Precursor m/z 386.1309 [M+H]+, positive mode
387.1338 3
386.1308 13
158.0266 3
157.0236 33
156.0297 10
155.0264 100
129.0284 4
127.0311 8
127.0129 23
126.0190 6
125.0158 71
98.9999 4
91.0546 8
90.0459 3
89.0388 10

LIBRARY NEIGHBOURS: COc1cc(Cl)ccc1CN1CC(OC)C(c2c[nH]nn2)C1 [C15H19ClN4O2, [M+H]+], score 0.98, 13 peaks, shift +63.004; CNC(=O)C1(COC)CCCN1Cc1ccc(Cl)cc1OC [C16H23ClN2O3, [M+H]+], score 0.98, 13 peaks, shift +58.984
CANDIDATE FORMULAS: C14H25ClFN3O4S (-0.5 ppm), C15H29ClNO4PS (-1.9 ppm), C17H24ClN3O3S (+2.4 ppm), C17H21F2N3O3S (-9.2 ppm); 124 CHNOPSFCl formulas within 10 ppm
FORMULA: C17H24ClN3O3S
PRECURSOR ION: C17H25ClN3O3S+
FRAGMENTS: 155.0264 C8H8ClO+, 127.0311 C7H8Cl+, 125.0158 C7H6Cl+, 91.0546 C7H7+, 89.0388 C7H5+
NAME: 1-[(2-chloro-6-methoxyphenyl)methyl]-N,N-diethyl-3,5-dimethyl-1H-pyrazole-4-sulfonamide
SMILES: CCN(CC)S(=O)(=O)c1c(C)nn(Cc2c(Cl)cccc2OC)c1C
INSTRUMENT: Bruker timsTOF Pro 2
COLLISION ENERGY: stepped 20/40/60 eV
CCS: 184.7
